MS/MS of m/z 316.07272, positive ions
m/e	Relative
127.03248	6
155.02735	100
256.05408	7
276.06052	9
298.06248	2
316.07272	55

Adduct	[M+H]+
Candidate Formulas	C8H18N3O6PS (+0.2 ppm), C13H12F3N3OS (+0.4 ppm), C10H11ClFN7O2 (+2.4 ppm), C17H14ClNO3 (-2.5 ppm), C9H16Cl2FN5O2 (-3.4 ppm); 32 CHNOPSFCl formulas within 5 ppm
Formula	C13H12F3N3OS
Smiles	Cn1ccnc1SCC(=O)Nc1ccccc1C(F)(F)F
Instrument	Orbitrap ID-X
Collision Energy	20% (normalized)
